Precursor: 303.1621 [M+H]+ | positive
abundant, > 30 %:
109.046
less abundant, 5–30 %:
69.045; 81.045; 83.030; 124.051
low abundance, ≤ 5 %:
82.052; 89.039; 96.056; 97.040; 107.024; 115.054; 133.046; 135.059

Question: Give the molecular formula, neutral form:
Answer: C16H19FN4O
Question: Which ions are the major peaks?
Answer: 124.051 C5H6N3O+, 109.046 C7H6F+, 69.045 C3H5N2+
Question: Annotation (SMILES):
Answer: Cn1cc(NC(=O)NC(c2ccc(F)cc2)C2CCC2)cn1
Question: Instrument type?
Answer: Bruker timsTOF Pro 2
Question: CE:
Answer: 60 eV
Question: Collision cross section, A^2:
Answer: 178.4
